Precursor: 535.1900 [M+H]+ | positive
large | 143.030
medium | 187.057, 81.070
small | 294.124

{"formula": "C27H24F2N6O4", "precursor_ion": "C27H25F2N6O4+", "smiles": "COc1cnccc1Nc1nc(-c2nn(Cc3c(F)cc(OCCO)cc3F)c3ccccc23)ncc1OC", "instrument": "Orbitrap ID-X", "collision_energy": "NCE 45"}
